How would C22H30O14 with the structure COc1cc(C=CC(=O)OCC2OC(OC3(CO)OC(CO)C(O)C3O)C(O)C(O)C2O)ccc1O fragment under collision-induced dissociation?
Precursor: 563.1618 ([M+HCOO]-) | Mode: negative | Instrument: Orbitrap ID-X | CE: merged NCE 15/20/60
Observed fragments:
175.040:100[C10H7O3-] 160.016:98[C9H4O3-] 134.037:95[C8H6O2-] 517.154:52[C22H29O14-] 193.050:34[C10H9O4-] 59.013:19[C2H3O2-] 71.013:15[C3H3O2-] 191.071:14[C11H11O3-] 149.060:13[C9H9O2-] 176.047:10[C10H8O3-] 132.021:9[C8H4O2-] 235.060:9[C12H11O5-] 89.024:7[C3H5O3-] 178.027:7[C9H6O4-] 117.034:6[C8H5O-] 101.024:6[C4H5O3-]
